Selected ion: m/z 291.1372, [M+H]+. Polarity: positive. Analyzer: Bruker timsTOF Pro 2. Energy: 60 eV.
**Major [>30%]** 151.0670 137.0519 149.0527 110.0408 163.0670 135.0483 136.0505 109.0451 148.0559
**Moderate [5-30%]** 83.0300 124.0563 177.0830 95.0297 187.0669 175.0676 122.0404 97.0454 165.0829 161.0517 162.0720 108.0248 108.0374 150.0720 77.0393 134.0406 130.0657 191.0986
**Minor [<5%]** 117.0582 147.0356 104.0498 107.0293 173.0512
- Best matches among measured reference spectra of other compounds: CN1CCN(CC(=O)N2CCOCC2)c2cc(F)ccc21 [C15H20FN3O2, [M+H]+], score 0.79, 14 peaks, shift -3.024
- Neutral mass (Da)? 290.1291
- Formula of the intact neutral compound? C13H15FN6O
- Substructure-indicative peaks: 109.0451 = fluorobenzyl
- SMILES: CN1CCCN(C(=O)Cn2cnnn2)c2ccc(F)cc21
